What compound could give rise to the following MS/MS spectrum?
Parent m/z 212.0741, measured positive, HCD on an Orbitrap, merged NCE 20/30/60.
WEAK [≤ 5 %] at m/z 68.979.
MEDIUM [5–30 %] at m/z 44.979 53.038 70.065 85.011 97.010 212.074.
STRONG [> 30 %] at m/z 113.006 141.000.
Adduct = [M+H]+
Formula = C10H13NO2S
Smiles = O=C(O)c1ccc(CN2CCCC2)s1
